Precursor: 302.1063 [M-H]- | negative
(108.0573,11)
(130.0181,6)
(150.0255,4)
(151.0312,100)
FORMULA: C14H14FN5O2
SMILES: Fc1ccc2oc(NCC3CCOC3c3ncn[nH]3)nc2c1
NAME: 5-fluoro-N-{[(2S,3S)-2-(1H-1,2,4-triazol-5-yl)oxolan-3-yl]methyl}-1,3-benzoxazol-2-amine
INSTRUMENT: Bruker timsTOF Pro 2
COLLISION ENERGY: 60 eV
CCS: 179.2
